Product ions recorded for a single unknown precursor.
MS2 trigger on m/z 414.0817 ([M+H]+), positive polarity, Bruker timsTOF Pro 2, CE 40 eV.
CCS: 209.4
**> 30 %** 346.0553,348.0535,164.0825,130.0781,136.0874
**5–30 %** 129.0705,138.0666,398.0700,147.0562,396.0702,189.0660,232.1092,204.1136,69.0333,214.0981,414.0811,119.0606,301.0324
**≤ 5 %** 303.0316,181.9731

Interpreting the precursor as [M+H]+ gives M = 414.0817 - 1.0073, i.e. 413.0744 Da.
Allowing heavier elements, C20H20BrN3O2 fits at +1.3 ppm (RDBE 12).
Consistent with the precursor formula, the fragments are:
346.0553 C16H17BrN3O+, loss of C4H4O
164.0825 C8H10N3O+, loss of C12H11BrO
147.0562 C8H7N2O+, loss of C12H14BrNO
138.0666 C6H8N3O+, loss of C14H13BrO
136.0874 C7H10N3+, loss of C13H11BrO2
130.0781 C10H10+, loss of C10H11BrN3O2
129.0705 C10H9+, loss of C10H12BrN3O2
Assign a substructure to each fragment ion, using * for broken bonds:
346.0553 *Nc1cc(C(=O)NC2CC(c3ccc(Br)cc3)C2)ccn1
138.0666 *NC(=O)c1ccnc(N*)c1
130.0781 *c1ccc(C2CC(*)C2)cc1
129.0705 *c1ccc(C2CC(*)C2)cc1
Formula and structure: C20H20BrN3O2; O=C(NC1CC(c2ccc(Br)cc2)C1)c1ccnc(NC(=O)C2CC2)c1
